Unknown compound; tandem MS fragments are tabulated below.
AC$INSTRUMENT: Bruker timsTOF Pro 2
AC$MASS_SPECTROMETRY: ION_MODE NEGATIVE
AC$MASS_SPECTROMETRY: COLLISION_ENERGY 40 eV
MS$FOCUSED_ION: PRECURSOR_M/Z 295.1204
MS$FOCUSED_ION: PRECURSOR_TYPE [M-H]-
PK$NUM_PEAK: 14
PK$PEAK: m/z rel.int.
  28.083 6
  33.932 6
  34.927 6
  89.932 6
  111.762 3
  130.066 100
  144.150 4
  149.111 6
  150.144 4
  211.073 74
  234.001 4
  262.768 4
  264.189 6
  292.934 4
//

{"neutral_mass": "296.1273", "formula": "C16H16N4O2", "groups": "amide; benzene ring; indole", "smiles": "Cc1ccc2cc(C(=O)NCc3nnc(C4CC4)o3)[nH]c2c1"}
